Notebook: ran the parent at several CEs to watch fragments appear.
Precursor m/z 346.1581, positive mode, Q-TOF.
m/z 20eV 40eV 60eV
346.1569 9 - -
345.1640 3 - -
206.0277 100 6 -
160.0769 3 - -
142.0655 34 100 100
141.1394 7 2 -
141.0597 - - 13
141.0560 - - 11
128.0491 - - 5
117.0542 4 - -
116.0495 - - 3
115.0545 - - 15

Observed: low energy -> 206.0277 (C10H8NO2S+) base peak; high energy -> 142.0655 (C10H8N+) base peak.
- State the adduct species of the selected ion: [M+H]+
- MS2 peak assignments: 206.0277 C10H8NO2S+; 142.0655 C10H8N+
- Give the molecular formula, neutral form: C18H23N3O2S
- Candidate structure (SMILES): CC1CN2CCCC2CN1S(=O)(=O)Cc1cccc2cccnc12
